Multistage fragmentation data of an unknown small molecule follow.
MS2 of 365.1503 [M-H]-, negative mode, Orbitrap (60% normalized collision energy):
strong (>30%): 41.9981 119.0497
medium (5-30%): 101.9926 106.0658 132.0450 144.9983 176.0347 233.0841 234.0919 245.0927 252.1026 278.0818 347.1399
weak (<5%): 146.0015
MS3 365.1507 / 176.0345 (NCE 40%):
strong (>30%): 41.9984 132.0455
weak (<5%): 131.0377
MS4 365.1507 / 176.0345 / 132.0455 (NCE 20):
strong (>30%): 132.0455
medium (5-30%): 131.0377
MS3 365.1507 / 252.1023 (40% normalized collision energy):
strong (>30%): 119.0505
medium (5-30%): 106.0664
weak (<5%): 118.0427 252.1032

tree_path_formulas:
C21H21N2O4-, minus C5H7NO2 gives C16H14NO2-
{"formula": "C21H22N2O4", "smiles": "Cc1c(NC(=O)c2ccc3c(c2)CCO3)cccc1C(=O)N1CCOCC1"}
